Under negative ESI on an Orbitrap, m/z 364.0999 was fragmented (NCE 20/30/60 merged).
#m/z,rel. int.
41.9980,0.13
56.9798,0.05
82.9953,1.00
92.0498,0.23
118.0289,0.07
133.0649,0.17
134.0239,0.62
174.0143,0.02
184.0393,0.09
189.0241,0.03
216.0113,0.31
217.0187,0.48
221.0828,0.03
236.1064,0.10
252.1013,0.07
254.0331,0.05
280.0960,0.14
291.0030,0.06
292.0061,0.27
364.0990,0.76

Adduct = [M-H]-
Candidate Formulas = C14H24NO6PS (+2.7 ppm), C11H23ClF2N3O4P (-3.0 ppm), C13H20F5NO3S (-3.4 ppm), C21H19NO3S (-3.8 ppm), C13H20FN3O6S (+4.1 ppm); 53 CHNOPSFCl formulas within 5 ppm
Formula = C21H19NO3S
Diagnostic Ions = 41.9980 = cyanate
Groups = amide; ketone; benzene ring; thiophene
Smiles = Cc1ccc(C(=O)COc2cccc(NC(=O)c3cccs3)c2)cc1C
